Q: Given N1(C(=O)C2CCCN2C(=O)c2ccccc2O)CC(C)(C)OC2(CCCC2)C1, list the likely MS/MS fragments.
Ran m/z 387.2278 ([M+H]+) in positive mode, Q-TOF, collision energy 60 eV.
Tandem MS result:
121.0291	100	C7H5O2+
70.0660	33	C4H8N+
93.0340	8	C6H5O+
152.1441	6	C10H18N+
81.0701	2	C6H9+
